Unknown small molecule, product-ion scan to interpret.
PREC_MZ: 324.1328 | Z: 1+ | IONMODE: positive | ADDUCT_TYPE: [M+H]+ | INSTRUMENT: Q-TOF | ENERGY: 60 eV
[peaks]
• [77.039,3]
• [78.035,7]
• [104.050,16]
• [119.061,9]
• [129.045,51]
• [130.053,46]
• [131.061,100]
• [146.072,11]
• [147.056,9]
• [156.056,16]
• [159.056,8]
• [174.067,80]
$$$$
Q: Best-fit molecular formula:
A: C16H16F3N3O
Q: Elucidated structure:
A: O=C(NC1CCC(C(F)(F)F)CC1)c1cnc2cnccc2c1
